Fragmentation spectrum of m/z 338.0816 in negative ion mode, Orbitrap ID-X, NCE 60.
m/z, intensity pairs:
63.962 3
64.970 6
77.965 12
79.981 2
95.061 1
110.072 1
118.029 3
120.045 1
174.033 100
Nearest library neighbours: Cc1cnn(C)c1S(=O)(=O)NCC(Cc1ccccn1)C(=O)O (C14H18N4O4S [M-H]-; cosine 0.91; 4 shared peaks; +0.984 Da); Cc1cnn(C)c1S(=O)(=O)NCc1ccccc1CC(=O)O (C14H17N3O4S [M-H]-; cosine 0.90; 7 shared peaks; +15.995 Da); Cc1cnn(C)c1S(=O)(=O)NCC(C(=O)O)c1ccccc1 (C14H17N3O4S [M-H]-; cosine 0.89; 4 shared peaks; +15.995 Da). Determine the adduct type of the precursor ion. [M-H]-. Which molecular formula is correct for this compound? C14H17N3O5S. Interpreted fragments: 174.033 C5H8N3O2S-; 77.965 NO2S-; 64.970 HO2S-. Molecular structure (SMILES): Cc1cnn(C)c1S(=O)(=O)NCc1cccc(OCC(=O)O)c1.
